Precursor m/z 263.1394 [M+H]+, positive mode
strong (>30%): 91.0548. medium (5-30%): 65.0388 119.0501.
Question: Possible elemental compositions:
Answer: C14H18N2O3 (+1.5 ppm), C11H19FN2O4 (-2.9 ppm), C12H23O4P (-4.9 ppm), C9H18F4N2O2 (+6.4 ppm); 13 CHNOPSFCl formulas within 10 ppm
Question: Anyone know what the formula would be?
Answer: C14H18N2O3
Question: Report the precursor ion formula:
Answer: C14H19N2O3+
Question: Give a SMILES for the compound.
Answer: CNC(=O)C1CN(C(=O)c2ccccc2C)CCO1
Question: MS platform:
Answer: Bruker timsTOF Pro 2
Question: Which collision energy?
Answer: 60 eV
Question: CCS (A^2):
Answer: 154.7
